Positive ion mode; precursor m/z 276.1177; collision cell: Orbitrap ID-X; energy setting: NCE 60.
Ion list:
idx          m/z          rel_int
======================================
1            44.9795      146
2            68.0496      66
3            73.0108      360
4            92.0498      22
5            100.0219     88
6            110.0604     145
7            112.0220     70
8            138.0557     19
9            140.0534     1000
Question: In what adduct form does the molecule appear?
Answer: [M+H]+
Question: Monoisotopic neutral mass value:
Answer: 275.1092
Question: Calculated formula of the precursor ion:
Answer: C14H18N3OS+
Question: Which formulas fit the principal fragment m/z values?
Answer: 140.0534 C7H10NS+; 100.0219 C4H6NS+; 68.0496 C4H6N+
Question: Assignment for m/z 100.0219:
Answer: C4H6NS+
Question: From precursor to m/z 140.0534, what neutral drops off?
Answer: C7H8N2O
Question: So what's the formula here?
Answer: C14H17N3OS
Question: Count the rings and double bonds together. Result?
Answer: 8
Question: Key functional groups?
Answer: amide; pyridine; thiazole
Question: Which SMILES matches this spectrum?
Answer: Cc1cccc(C(=O)NC(C)(C)c2nc(C)cs2)n1
